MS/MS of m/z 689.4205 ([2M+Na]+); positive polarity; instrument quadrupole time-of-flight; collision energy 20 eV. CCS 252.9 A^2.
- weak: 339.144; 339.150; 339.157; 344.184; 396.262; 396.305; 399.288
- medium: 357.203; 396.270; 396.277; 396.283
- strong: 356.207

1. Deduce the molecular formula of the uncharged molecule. C17H27N5O2
2. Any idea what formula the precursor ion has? C34H54N10NaO4+
3. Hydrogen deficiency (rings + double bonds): 7
